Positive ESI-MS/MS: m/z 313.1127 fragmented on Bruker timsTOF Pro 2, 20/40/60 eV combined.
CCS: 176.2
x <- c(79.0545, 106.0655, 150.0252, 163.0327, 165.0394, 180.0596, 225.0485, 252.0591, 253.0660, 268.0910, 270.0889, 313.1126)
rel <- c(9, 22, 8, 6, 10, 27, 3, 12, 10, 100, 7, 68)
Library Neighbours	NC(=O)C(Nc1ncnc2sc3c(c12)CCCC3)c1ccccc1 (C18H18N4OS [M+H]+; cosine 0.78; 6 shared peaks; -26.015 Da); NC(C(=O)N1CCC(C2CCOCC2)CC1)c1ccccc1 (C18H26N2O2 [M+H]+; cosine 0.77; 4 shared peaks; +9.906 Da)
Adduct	[M+H]+
Neutral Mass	312.1045
Formula	C16H16N4OS
Fragments	268.0910 C15H14N3S+, 252.0591 C14H10N3S+, 225.0485 C13H9N2S+, 180.0596 C8H10N3S+, 163.0327 C8H7N2S+, 150.0252 C7H6N2S+, 106.0655 C7H8N+, 79.0545 C6H7+
Rdbe	11
Smiles	CCc1cc2c(NC(C(N)=O)c3ccccc3)ncnc2s1
